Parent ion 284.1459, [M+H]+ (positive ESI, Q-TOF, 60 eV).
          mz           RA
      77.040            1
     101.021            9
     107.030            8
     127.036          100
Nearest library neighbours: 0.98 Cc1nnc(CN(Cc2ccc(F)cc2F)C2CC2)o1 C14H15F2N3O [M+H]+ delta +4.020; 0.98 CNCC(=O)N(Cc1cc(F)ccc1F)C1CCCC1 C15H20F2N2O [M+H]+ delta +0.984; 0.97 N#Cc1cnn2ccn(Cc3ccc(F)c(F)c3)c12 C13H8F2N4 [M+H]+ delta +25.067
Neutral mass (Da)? 283.1384
Neutral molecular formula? C15H19F2NO2
What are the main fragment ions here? 127.036 C7H5F2+
Which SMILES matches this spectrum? CCCC(NC(=O)C1CCOC1)c1ccc(F)cc1F
